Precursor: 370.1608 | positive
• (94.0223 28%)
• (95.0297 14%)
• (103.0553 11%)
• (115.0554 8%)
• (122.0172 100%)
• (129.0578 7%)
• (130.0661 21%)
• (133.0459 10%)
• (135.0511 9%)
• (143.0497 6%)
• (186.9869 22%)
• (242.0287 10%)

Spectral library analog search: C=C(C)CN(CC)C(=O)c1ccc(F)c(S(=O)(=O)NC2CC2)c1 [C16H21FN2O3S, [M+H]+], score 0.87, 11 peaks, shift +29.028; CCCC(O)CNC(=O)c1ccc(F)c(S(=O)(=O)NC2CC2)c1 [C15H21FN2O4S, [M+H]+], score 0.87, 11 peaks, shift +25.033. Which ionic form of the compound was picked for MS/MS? [M+H]+. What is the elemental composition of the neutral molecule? C17H24FN3O3S. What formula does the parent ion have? C17H25FN3O3S+. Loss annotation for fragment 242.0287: C7H16N2. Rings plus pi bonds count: 7. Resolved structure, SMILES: C1CC1NS(=O)(=O)c1cc(C(=O)N(CCC)C2CCNC2)ccc1F. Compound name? 3-(cyclopropylsulfamoyl)-4-fluoro-N-propyl-N-(pyrrolidin-3-yl)benzamide. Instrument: Bruker timsTOF Pro 2. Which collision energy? 60 eV. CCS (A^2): 192.4.
